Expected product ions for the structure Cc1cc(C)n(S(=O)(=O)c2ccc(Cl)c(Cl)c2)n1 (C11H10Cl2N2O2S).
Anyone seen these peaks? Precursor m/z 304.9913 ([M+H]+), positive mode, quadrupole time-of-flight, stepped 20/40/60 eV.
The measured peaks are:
LARGE, > 30 %: 144.9609 [C6H3Cl2+]	108.9843 [C6H2Cl+]	208.9231 [C6H3Cl2O2S+]
MEDIUM, 5–30 %: 304.9918 [C11H11Cl2N2O2S+]	172.9671
